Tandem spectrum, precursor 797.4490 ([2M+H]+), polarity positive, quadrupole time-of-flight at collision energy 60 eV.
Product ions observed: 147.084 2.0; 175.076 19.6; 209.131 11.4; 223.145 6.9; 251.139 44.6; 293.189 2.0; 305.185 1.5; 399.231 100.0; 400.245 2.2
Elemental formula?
C23H30N2O4
MS2 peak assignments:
251.139 C13H19N2O3+; 223.145 C12H19N2O2+; 175.076 C11H11O2+
Translate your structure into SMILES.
c1cc(O)ccc1CC1(C(=O)N2CCC3(CC2)CN(C(C)=O)C2COCC23)CC1
